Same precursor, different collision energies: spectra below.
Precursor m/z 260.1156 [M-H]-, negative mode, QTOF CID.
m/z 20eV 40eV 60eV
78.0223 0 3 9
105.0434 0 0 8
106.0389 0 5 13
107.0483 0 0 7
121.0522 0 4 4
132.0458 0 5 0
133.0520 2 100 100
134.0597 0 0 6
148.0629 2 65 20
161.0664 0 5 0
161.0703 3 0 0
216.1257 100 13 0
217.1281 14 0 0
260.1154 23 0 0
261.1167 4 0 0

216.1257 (C11H14N5-) rules the low-energy spectrum, and 133.0520 (C6H5N4-) rules the high-energy one.
Annotate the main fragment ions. 216.1257 C11H14N5-, 148.0629 C6H6N5-, 133.0520 C6H5N4-. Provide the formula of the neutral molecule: C12H15N5O2. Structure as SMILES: Cc1nc2ccc(N3CCCC(C(=O)O)C3)nn2n1. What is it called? 1-{2-methyl-[1,2,4]triazolo[1,5-b]pyridazin-6-yl}piperidine-3-carboxylic acid.
